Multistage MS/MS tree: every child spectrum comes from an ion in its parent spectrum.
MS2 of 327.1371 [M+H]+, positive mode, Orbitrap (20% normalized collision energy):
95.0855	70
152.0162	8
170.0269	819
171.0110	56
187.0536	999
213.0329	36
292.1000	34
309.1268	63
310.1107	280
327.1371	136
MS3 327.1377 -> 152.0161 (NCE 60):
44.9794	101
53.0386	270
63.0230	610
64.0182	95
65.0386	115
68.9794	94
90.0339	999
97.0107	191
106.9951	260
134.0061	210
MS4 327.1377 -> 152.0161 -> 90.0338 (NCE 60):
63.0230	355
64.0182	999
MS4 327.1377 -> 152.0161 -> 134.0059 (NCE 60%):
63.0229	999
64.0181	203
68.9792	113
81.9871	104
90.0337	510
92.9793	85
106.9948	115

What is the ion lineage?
C15H23N2O4S+ -(C8H17NO3)-> C7H6NOS+ -(CH2OS)-> C6H4N+
C15H23N2O4S+ -(C8H17NO3)-> C7H6NOS+ -(H2O)-> C7H4NS+
1. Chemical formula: C15H22N2O4S
2. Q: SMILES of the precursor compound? O=S(N)(=O)c1ccccc1CNC(=O)C(O)C1CCCCC1
